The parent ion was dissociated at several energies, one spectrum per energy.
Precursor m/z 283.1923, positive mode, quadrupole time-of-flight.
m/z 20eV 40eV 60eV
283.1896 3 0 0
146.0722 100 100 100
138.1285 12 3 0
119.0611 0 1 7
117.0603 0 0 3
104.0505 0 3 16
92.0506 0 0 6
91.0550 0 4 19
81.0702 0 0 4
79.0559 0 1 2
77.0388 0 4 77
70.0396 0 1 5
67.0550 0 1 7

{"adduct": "[M+H]+", "formula": "C17H22N4", "smiles": "c1ccc(-n2cnnc2CNCC2CCC3CC3C2)cc1", "name": "({bicyclo[4.1.0]heptan-3-yl}methyl)[(4-phenyl-4H-1,2,4-triazol-3-yl)methyl]amine"}
